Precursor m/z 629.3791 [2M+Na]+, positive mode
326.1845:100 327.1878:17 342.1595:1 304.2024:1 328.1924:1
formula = C17H25N3O2
instrument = Bruker timsTOF Pro 2
collision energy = 40 eV
ccs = 250.0
